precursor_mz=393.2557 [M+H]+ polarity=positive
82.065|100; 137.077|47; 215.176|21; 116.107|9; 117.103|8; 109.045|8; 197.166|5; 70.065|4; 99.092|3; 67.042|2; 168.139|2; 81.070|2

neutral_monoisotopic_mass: 392.2475. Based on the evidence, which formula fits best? C22H33FN2O3. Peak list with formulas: 215.176 C11H23N2O2+, 137.077 C9H10F+, 82.065 C5H8N+. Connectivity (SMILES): CC(C)CCC(=O)NCC1(O)CCN(C(=O)CC(C)(C)c2ccc(F)cc2)C1. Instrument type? Bruker timsTOF Pro 2. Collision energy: 40 eV. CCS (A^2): 200.0.
